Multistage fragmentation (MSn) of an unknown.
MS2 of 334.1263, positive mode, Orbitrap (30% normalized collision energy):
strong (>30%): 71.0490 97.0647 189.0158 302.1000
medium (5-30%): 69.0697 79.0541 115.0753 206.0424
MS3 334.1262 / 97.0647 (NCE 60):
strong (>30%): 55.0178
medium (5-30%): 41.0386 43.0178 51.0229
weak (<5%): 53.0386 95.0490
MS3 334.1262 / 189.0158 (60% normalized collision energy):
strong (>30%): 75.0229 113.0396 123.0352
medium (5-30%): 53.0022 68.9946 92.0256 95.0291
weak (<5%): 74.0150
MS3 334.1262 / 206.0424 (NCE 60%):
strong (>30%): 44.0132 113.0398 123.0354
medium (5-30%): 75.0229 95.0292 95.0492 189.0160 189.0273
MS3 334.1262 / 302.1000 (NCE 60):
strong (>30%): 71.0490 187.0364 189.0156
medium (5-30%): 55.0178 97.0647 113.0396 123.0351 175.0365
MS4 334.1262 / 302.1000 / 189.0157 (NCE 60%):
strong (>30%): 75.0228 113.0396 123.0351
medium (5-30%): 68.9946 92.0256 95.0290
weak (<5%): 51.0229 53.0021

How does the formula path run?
C15H19F3NO4+, minus C9H10F3NO3 gives C6H9O+
C15H19F3NO4+, minus C7H15NO2 gives C8H4F3O2+
C15H19F3NO4+, minus C7H12O2 gives C8H7F3NO2+
C15H19F3NO4+, minus CH4O gives C14H15F3NO3+, minus C6H11NO gives C8H4F3O2+
Q: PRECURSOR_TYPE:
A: [M+H]+
Q: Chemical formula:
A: C15H18F3NO4
Q: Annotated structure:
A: COCC(NC(=O)c1ccc(OC(F)(F)F)cc1)C1CCCO1
